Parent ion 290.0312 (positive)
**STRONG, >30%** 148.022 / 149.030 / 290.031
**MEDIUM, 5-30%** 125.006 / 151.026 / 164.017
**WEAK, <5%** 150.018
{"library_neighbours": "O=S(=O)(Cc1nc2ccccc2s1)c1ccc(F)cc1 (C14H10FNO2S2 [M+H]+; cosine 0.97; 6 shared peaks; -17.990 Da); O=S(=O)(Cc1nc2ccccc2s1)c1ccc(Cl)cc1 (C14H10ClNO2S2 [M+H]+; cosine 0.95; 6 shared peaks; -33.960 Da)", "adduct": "[M+H]+", "neutral_mass": "289.0231", "formula": "C14H11NO2S2", "rdbe": "10", "smiles": "O=S(=O)(Cc1nc2ccccc2s1)c1ccccc1", "name": "2-[(benzenesulfonyl)methyl]-1,3-benzothiazole", "instrument": "Bruker timsTOF Pro 2", "collision_energy": "20 eV", "ccs": "160.3"}
